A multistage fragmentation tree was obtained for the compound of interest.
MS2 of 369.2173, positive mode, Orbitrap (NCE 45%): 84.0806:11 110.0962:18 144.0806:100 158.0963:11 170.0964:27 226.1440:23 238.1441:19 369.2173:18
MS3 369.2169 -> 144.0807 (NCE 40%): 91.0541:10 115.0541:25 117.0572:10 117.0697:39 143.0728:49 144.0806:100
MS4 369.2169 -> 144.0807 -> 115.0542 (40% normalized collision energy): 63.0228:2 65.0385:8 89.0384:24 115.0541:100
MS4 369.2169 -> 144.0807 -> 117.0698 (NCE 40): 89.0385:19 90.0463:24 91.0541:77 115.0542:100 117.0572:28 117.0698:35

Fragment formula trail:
C22H29N2O3+ -(C12H19NO3)-> C10H10N+ -(CH3N)-> C9H7+
C22H29N2O3+ -(C12H19NO3)-> C10H10N+ -(CHN)-> C9H9+
- Which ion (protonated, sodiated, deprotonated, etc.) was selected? [M+H]+
- Formula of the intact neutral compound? C22H28N2O3
- What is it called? Hirsutine
- Which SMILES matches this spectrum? N12CCc3c([nH]c4ccccc34)C1CC(C(=COC)C(=O)OC)C(CC)C2
